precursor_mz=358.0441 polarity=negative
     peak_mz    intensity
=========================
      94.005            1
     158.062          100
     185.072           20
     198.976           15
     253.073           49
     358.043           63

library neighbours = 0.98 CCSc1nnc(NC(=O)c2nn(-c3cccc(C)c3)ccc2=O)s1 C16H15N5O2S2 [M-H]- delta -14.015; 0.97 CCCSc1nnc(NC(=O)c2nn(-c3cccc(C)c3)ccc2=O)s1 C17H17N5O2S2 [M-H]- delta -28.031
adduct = [M-H]-
formula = C15H13N5O2S2
rdbe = 12
smiles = CSc1nnc(NC(=O)c2nn(-c3cccc(C)c3)ccc2=O)s1
instrument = Bruker timsTOF Pro 2
collision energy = 20 eV
ccs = 194.6
